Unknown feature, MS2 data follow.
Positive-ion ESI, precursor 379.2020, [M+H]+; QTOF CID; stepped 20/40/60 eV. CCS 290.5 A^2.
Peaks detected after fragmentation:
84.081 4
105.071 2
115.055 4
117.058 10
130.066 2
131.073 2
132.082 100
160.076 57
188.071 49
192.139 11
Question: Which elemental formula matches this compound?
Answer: C23H26N2O3
Question: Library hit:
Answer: 1-{2-[4-(4-methylphenoxy)piperidin-1-yl]-2-oxoethyl}-1,2,3,4-tetrahydroquinolin-2-one
Question: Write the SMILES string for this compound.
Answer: Cc1ccc(OC2CCN(C(=O)CN3C(=O)CCc4ccccc43)CC2)cc1
